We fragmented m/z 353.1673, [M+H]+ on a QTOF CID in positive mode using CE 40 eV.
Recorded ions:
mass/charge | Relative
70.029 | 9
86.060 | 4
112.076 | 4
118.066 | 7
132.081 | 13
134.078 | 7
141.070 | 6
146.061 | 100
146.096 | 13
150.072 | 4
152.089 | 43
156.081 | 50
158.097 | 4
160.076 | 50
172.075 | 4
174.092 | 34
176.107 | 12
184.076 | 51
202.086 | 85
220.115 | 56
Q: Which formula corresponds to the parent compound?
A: C18H22F2N2O3
Q: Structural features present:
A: amide, lactam, benzene ring, morpholine
Q: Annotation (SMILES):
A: O=C1Cc2cc(CCCC(=O)N3CCOCC3CC(F)F)ccc2N1
